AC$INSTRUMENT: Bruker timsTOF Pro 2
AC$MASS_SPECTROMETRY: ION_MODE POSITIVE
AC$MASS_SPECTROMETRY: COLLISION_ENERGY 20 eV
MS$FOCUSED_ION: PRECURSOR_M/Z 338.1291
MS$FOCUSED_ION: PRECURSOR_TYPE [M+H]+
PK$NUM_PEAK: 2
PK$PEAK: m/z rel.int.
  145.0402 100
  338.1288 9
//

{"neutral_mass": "337.1209", "formula": "C14H19N5O3S", "fragments": "145.0402 C8H5N2O+", "groups": "amide, sulfonamide, benzene ring, piperazine, imidazole", "smiles": "CN(C)S(=O)(=O)N1CCN(C(=O)c2ccc3[nH]cnc3c2)CC1"}
